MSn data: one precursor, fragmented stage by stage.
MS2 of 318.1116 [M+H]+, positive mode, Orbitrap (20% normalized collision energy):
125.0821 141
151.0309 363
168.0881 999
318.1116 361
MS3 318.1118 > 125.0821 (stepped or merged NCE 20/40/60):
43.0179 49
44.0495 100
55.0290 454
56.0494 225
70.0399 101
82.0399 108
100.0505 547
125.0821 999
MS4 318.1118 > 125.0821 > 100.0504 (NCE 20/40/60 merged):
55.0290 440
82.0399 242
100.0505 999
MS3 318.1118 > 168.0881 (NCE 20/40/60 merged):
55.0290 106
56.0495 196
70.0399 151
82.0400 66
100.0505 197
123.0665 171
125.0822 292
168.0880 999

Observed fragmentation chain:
C15H17ClN5O+ -(C10H8ClNO)-> C5H9N4+
C15H17ClN5O+ -(C9H7Cl)-> C6H10N5O+
Q: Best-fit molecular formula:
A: C15H16ClN5O
Q: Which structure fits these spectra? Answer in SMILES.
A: O=C(NC1CCc2c(Cl)cccc21)N1CCn2cnnc2C1
